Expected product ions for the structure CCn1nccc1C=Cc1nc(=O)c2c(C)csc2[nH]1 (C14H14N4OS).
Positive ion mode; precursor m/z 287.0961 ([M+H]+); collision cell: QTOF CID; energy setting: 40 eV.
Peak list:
242.0387 100 / 140.0168 94 / 139.0090 69 / 120.0559 64 / 121.0401 36 / 215.0281 25 / 148.0876 25 / 259.0643 24 / 257.0494 19 / 93.0449 19 / 214.0440 18 / 112.0216 18 / 287.0959 14 / 191.0280 13 / 217.0441 13 / 149.0713 11
Collision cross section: 171.9
